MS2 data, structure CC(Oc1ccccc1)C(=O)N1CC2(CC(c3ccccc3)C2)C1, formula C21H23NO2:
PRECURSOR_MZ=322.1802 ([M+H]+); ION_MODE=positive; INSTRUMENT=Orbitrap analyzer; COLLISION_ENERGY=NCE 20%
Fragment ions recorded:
# +++ (above 30% of base peak)
121.0646 [C8H9O+] 129.0697 [C10H9+] 157.1010 [C12H13+] 200.1433 [C14H18N+] 322.1798 [C21H24NO2+]
# ++ (5-30%)
56.0494 [C3H6N+] 91.0541 [C7H7+] 174.1276 [C12H16N+] 228.1383 [C15H18NO+] 229.1461 [C15H19NO+]
# + (below 5%)
115.0541 [C9H7+]
